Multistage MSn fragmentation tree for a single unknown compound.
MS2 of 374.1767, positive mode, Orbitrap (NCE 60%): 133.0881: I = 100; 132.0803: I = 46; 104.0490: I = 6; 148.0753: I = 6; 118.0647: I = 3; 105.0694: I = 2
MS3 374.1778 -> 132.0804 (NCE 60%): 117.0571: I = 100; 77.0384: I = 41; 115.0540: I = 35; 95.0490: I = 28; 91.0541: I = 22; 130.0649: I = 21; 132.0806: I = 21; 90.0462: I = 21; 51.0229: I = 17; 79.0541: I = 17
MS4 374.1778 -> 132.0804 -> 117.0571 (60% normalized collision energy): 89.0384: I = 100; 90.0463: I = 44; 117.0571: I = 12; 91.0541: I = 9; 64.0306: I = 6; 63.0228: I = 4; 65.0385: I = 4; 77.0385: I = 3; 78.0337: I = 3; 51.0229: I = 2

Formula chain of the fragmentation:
C21H28NO3S+ -(C12H18O3S)-> C9H10N+ -(CH3)-> C8H7N+
adduct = [M+H]+
formula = C21H27NO3S
smiles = C(C)Oc1cc(C)c(C(C)C)cc1S(=O)(=O)N1CCCc2ccccc21
